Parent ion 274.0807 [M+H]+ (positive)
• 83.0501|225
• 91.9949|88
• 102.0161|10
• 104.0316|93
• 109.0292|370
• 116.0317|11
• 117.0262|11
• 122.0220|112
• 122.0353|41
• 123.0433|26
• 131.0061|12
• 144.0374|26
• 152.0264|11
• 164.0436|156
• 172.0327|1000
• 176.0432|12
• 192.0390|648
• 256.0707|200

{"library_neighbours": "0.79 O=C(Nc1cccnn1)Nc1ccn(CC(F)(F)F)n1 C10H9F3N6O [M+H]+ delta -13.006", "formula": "C11H10F3N3O2", "rdbe": "7", "smiles": "Cc1occc1C(=O)Nc1cc(C(F)(F)F)n(C)n1", "instrument": "Bruker timsTOF Pro 2", "collision_energy": "40 eV", "ccs": "153.6"}
